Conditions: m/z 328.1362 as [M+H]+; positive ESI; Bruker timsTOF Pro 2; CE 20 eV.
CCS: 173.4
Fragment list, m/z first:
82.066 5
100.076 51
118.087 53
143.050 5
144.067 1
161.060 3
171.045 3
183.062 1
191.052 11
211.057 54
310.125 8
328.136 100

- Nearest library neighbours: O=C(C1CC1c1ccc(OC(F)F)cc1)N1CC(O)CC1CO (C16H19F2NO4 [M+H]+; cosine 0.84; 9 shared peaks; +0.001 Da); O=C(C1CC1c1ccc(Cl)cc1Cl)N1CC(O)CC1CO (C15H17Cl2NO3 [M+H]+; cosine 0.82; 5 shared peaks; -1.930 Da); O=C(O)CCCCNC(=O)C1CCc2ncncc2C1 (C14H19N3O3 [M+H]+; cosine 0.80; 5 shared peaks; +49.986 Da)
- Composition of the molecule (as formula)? C16H19F2NO4
- Proposed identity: (3R,5S)-1-[(1RS,2RS)-2-[4-(difluoromethoxy)phenyl]cyclopropanecarbonyl]piperidine-3,5-diol
- Can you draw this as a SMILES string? O=C(C1CC1c1ccc(OC(F)F)cc1)N1CC(O)CC(O)C1
